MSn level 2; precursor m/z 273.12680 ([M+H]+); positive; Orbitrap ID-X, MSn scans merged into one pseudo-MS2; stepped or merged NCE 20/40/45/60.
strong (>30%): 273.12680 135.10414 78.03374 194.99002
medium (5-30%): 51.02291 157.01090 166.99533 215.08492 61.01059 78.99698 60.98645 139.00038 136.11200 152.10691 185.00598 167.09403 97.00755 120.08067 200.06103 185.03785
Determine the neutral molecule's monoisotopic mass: 272.1195
Calculated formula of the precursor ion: C12H21N2O3S+
Annotate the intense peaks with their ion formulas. 215.08492 C9H15N2O2S+; 200.06103 C8H12N2O2S+; 185.03785 C7H9N2O2S+; 136.11200 C9H14N+; 135.10414 C9H13N+; 120.08067 C8H10N+; 78.03374 C5H4N+
Propose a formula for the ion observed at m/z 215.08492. C9H15N2O2S+
Which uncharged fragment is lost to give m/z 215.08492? C3H6O
Suggest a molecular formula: C12H20N2O3S
rdbe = 4
Can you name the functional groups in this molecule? alcohol, sulfonamide, pyridine
Connectivity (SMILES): CC(O)CNS(=O)(=O)c1ccc(C(C)(C)C)nc1
